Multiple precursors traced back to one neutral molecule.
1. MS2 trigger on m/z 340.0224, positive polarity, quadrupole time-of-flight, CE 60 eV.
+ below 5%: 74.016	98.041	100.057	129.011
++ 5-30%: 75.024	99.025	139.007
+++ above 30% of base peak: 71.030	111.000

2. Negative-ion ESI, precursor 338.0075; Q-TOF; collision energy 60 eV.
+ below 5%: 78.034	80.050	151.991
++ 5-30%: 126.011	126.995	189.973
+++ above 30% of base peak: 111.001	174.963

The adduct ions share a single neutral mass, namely 339.0151 from 340.0224 as [M+H]+; 339.0148 from 338.0075 as [M-H]-.
1. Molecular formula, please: C12H12ClF2NO4S
2. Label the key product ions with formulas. from the [M+H]+ precursor, 111.000 C6H4Cl+; 99.025 C5H4FO+; 75.024 C3H4FO+; 74.016 C3H3FO+; 71.030 C4H4F+
3. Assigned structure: O=C(O)C1CN(S(=O)(=O)c2cccc(Cl)c2)CCC1(F)F
